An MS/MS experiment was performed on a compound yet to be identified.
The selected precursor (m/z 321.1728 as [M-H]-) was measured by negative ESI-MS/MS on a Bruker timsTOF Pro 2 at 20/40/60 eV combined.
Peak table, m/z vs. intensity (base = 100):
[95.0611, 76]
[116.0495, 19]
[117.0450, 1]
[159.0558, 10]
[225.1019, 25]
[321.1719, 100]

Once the [M-H]- adduct is accounted for, M = 321.1728 + 1.0073 = 322.1801 Da.
25 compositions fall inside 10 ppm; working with C19H22N4O (+2.2 ppm; RDBE 11).
Major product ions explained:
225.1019 C14H13N2O-, loss of C5H8N2
159.0558 C9H7N2O-, loss of C10H14N2
116.0495 C8H6N-, loss of C11H15N3O
95.0611 C5H7N2-, loss of C14H14N2O
Possible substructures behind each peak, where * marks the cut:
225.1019 *CC1CCCN1C(=O)c1cc2ccccc2[nH]1
159.0558 *N(*)C(=O)c1cc2ccccc2[nH]1
116.0495 *c1cc2ccccc2[nH]1
95.0611 *n1nc(C)cc1C
Note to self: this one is Cc1cc(C)n(CC2CCCN2C(=O)c2cc3ccccc3[nH]2)n1, C19H22N4O.
